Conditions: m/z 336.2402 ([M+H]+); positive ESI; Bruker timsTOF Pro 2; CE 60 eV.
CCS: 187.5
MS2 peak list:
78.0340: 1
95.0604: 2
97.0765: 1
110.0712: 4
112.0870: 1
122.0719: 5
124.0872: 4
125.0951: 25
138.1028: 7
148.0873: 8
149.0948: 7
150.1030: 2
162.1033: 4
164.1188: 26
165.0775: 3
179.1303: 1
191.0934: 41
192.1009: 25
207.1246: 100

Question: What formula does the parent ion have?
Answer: C17H30N5O2+
Question: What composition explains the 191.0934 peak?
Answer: C9H11N4O+
Question: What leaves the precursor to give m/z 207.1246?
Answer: C7H15NO
Question: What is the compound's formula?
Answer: C17H29N5O2
Question: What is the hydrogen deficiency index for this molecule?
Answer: 6
Question: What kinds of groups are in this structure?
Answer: urea; morpholine
Question: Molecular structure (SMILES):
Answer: CCC1(C)CN(C(=O)NC2CCc3nc(C(C)C)nn3C2)CCO1
Question: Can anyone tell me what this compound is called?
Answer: 2-ethyl-2-methyl-N-[2-(propan-2-yl)-5H,6H,7H,8H-[1,2,4]triazolo[1,5-a]pyridin-6-yl]morpholine-4-carboxamide
